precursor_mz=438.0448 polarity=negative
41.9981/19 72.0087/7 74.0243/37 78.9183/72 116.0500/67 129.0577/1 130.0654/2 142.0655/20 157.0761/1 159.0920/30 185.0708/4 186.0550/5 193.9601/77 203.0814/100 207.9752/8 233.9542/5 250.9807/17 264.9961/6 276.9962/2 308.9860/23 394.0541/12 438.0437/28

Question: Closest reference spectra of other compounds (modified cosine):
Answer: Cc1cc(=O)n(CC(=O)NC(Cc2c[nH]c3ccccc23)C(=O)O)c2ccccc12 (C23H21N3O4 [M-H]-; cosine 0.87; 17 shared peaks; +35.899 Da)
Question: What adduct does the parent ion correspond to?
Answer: [M-H]-
Question: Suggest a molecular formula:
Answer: C21H18BrN3O3
Question: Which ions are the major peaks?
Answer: 308.9860 C12H10BrN2O3-; 203.0814 C11H11N2O2-; 193.9601 C8H5BrN-; 159.0920 C10H11N2-; 142.0655 C10H8N-; 116.0500 C8H6N-; 78.9183 Br-; 74.0243 C2H4NO2-
Question: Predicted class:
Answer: Organic acids and derivatives > Carboxylic acids and derivatives
Question: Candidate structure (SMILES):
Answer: O=C(Cn1ccc2c(Br)cccc21)NC(Cc1c[nH]c2ccccc12)C(=O)O
Question: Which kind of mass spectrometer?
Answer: Orbitrap ID-X, MSn scans merged into one pseudo-MS2
Question: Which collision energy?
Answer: stepped or merged NCE 20/30/40/60
